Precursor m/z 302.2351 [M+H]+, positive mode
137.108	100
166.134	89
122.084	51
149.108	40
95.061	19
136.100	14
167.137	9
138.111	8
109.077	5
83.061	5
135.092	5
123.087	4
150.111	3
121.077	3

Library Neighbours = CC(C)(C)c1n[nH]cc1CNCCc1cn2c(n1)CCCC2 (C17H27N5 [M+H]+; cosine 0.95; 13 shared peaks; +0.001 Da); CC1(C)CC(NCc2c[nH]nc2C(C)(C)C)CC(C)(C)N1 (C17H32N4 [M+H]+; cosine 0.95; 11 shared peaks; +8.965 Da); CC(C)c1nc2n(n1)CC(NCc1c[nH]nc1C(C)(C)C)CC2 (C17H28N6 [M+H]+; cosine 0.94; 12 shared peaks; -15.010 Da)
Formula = C17H27N5
Fragments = 166.134 C9H16N3+, 149.108 C9H13N2+, 137.108 C8H13N2+, 136.100 C8H12N2+, 122.084 C7H10N2+, 109.077 C6H9N2+, 95.061 C5H7N2+, 83.061 C4H7N2+
Smiles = Cc1cn2c(n1)C(CNCc1c[nH]nc1C(C)(C)C)CCC2
Instrument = Bruker timsTOF Pro 2
Collision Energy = 40 eV
Ccs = 176.5
